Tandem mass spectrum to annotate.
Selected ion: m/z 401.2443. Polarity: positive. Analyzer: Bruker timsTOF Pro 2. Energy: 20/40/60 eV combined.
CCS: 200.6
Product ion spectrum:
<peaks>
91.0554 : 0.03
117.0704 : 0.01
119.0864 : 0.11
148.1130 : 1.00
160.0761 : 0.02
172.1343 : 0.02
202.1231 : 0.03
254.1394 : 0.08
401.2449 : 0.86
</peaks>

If [M+H]+ is correct, the neutral compound is 401.2443 - 1.0073 = 400.2370 Da.
Accurate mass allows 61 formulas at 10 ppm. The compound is C23H32N2O4 (+2.0 ppm, 9 rings plus double bonds).
MS2 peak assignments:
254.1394 C13H20NO4+, loss of C10H13N
148.1130 C10H14N+, loss of C13H19NO4
119.0864 C9H11+, loss of C14H22N2O4
91.0554 C7H7+, loss of C16H26N2O4
The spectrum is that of 4-{3,8-dioxa-11-azaspiro[5.6]dodecane-11-carbonyl}-1-(2,4,6-trimethylphenyl)pyrrolidin-2-one, C23H32N2O4, SMILES Cc1cc(C)c(N2CC(C(=O)N3CCOCC4(CCOCC4)C3)CC2=O)c(C)c1.
